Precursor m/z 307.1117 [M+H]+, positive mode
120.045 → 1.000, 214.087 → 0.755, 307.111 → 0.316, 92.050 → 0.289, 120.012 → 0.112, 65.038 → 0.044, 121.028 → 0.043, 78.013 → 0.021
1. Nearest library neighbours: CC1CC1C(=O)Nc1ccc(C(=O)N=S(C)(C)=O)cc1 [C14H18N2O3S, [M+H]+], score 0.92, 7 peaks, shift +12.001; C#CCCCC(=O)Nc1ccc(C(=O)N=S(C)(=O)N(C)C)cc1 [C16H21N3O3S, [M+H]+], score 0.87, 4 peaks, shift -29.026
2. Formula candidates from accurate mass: C15H18N2O3S (+2.0 ppm), C12H17ClF2N4O (-4.8 ppm), C17H16F2O3 (-7.6 ppm), C16H19O4P (+7.6 ppm), C13H17F3N2OS (+10.0 ppm); 52 CHNOPSFCl formulas within 10 ppm
3. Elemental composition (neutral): C15H18N2O3S
4. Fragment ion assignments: 214.087 C13H12NO2+, 120.045 C7H6NO+, 92.050 C6H6N+
5. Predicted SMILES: C#CCCCC(=O)Nc1ccc(C(=O)N=S(C)(C)=O)cc1
6. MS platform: Bruker timsTOF Pro 2
7. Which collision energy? 20/40/60 eV combined
8. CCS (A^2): 181.0
